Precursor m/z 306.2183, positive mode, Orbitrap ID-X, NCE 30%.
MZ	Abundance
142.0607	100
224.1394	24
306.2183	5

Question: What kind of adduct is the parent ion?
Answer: [M+H]+
Question: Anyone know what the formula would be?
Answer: C17H27N3O2
Question: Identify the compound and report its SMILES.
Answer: CNc1cc(=O)n(C2CCCCC2)c(=O)n1C1CCCCC1
Question: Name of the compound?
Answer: 1,3-dicyclohexyl-6-(methylamino)-2,4(1H,3H)-pyrimidinedione
